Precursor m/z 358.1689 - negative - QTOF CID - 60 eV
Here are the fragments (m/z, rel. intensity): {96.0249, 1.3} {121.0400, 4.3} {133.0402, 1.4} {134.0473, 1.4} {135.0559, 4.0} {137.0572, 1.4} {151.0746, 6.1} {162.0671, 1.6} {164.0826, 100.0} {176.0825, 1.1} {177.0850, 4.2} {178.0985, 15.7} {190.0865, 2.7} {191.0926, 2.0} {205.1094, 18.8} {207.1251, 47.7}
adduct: [M-H]-
precursor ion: C18H21FN5O2-
formula: C18H22FN5O2
rdbe: 10
smiles: Oc1cc(C2CCN(C(=O)CCc3cncc(F)c3)C2)nc(N(C)C)n1
